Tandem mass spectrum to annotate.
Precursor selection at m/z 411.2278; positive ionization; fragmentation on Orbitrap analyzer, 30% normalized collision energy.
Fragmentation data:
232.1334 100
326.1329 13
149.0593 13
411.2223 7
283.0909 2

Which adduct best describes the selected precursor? [M+H]+. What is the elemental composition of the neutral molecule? C24H30N2O4. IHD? 11. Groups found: amide; methoxy; benzene ring; pyrrolidine. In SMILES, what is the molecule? COc1ccc(C(=O)N2CCCC2COc2ccc(C(=O)NC(C)C)cc2)c(C)c1. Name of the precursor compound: 4-{[1-(4-METHOXY-2-METHYLBENZOYL)PYRROLIDIN-2-YL]METHOXY}-N-(PROPAN-2-YL)BENZAMIDE.
